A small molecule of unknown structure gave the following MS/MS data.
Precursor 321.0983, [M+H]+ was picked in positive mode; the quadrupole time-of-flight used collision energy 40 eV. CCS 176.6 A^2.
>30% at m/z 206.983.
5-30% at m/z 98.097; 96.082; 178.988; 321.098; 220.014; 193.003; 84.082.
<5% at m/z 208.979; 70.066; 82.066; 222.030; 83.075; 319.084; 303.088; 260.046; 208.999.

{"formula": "C14H16ClF3N2O", "groups": "amide, tertiary amine, benzene ring, pyrrolidine, trifluoromethyl, aryl chloride", "smiles": "CN1CCC(CNC(=O)c2cc(Cl)cc(C(F)(F)F)c2)C1"}
